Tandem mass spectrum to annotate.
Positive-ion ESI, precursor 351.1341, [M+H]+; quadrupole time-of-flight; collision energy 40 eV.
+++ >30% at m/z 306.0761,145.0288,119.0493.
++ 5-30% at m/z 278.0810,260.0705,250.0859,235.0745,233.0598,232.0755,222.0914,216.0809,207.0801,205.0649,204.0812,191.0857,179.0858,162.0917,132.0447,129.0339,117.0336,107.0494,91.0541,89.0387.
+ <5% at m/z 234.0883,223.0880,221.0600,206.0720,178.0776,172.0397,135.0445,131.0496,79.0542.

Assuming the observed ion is [M+H]+, M is 351.1341 - 1.0073 = 350.1268 Da.
Exam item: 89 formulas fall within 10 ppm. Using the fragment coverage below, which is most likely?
C20H18N2O4 +0.5 ppm, 100%
C13H18N8O2S -1.5 ppm, 95%
C10H16F2N8O4 +1.6 ppm, 78%
C15H19ClN6O2 +2.9 ppm, 81%
C14H19N6O3P +3.4 ppm, 99%
C20H18N2O4 is favoured by the fragmentation data (+0.5 ppm; RDBE 13).
Peak-by-peak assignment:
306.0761 C18H12NO4+, loss of dimethylamine or ethylamine (C2H7N)
145.0288 C9H5O2+, loss of C11H14N2O2
119.0493 C8H7O+, loss of C12H12N2O3
107.0494 C7H7O+, loss of C13H12N2O3
91.0541 C7H7+, loss of C13H12N2O4; benzyl/tropylium
Q: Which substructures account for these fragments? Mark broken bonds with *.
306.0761 *C(=O)c1cccc(CNC(=O)c2cc3ccccc3c(=O)o2)c1
145.0288 *c1cc2ccccc2c(=O)o1
119.0493 *Cc1cccc(C(*)=O)c1
107.0494 *C(=O)c1cccc(*)c1
The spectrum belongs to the C20H18N2O4 compound CCNC(=O)c1cccc(CNC(=O)c2cc3ccccc3c(=O)o2)c1.
